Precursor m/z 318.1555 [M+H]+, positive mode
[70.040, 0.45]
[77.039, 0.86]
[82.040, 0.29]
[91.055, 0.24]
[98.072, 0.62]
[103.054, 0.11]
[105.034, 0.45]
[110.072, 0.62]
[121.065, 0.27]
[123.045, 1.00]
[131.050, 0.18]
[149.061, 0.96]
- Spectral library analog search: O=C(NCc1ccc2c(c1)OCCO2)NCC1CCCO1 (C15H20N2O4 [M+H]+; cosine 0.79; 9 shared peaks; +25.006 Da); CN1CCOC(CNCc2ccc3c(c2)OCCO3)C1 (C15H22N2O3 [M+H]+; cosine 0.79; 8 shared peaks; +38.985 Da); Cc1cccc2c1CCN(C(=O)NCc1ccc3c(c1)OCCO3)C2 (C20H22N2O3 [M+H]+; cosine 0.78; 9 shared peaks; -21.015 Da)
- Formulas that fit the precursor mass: C15H19N5O3 (-1.8 ppm), C14H27Cl2F2N (-2.0 ppm), C8H25ClN7O2P (-4.3 ppm), C13H18F3N5O (+5.9 ppm); 31 CHNOPSFCl formulas within 10 ppm
- Formula: C15H19N5O3
- Formula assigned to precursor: C15H20N5O3+
- Tentative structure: CCn1cnnc1CNC(=O)NCc1ccc2c(c1)OCCO2
- MS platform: Bruker timsTOF Pro 2
- CE: 60 eV
- Collision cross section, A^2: 175.1
